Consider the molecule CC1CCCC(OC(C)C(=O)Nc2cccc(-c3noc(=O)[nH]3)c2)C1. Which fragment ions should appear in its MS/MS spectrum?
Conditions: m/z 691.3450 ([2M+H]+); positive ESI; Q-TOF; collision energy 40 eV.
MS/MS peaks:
#mass | Relative | Ion
97.1016 | 4 | C7H13+
134.0714 | 3 | C7H8N3+
178.0616 | 7 | C8H8N3O2+
188.0828 | 2 | C10H10N3O+
204.0794 | 3 | 
206.0933 | 12 | C10H12N3O2+
232.0723 | 4 | C11H10N3O3+
250.0833 | 100 | C11H12N3O4+
346.1773 | 7 | C18H24N3O4+
